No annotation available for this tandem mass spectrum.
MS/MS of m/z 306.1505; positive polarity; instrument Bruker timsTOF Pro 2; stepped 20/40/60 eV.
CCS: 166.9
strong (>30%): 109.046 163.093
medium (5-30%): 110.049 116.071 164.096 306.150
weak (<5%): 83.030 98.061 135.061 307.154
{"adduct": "[M+H]+", "neutral_mass": "305.1427", "formula": "C17H20FNO3", "smiles": "O=C(O)C1CCN(C(=O)C2(c3ccc(F)cc3)CCCC2)C1"}
